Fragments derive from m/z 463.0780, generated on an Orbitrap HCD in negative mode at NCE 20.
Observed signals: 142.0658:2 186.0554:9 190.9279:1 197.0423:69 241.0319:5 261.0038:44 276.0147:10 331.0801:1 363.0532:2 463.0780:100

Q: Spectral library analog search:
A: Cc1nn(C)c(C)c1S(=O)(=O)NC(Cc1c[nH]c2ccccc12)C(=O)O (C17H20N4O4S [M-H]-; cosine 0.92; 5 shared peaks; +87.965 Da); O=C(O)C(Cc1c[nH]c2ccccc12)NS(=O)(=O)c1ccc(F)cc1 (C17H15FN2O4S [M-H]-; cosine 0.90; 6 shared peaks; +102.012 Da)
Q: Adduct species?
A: [M-H]-
Q: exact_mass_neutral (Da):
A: 464.0864
Q: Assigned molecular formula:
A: C24H20N2O4S2
Q: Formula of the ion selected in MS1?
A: C24H19N2O4S2-
Q: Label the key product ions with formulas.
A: 276.0147 C13H10NO2S2-, 261.0038 C13H9O2S2-, 186.0554 C11H8NO2-
Q: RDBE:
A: 16
Q: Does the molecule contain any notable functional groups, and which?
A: carboxylic acid; sulfonamide; benzene ring; indole; thiophene; alkyne
Q: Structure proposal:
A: Cc1ccc(C#Cc2ccc(S(=O)(=O)NC(Cc3c[nH]c4ccccc34)C(=O)O)s2)cc1
